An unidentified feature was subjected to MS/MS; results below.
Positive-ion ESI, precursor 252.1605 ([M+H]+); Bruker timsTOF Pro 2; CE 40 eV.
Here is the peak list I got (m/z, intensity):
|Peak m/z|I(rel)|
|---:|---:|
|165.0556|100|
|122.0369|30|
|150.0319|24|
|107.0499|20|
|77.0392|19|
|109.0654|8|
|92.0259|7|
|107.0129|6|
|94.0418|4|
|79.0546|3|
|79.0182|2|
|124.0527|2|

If [M+H]+ is correct, the neutral compound is 252.1605 - 1.0073 = 251.1532 Da.
Exam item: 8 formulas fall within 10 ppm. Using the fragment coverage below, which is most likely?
C14H21NO3 +4.3 ppm, 97%
C12H23F2NS +5.2 ppm, 55%
C12H18FN5 -5.6 ppm, 9%
C9H22ClN5O +7.7 ppm, 3%
C8H22N5O2P +8.4 ppm, 1%
Alternative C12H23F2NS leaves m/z 122.0369 unexplained; C14H21NO3 annotates it as C7H6O2+.
Consensus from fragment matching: C14H21NO3 (+4.3 ppm error, RDBE 5).
Consistent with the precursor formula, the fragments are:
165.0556 C9H9O3+, loss of C5H13N
122.0369 C7H6O2+, loss of C7H16NO
109.0654 C7H9O+, loss of C7H13NO2
107.0499 C7H7O+, loss of C7H15NO2
94.0418 C6H6O+, loss of C8H16NO2
92.0259 C6H4O+, loss of C8H18NO2
77.0392 C6H5+, loss of C8H17NO3; phenyl
Top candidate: 2,5-dimethoxy-N-(3-methylbutan-2-yl)benzamide, C14H21NO3, SMILES COc1ccc(OC)c(C(=O)NC(C)C(C)C)c1
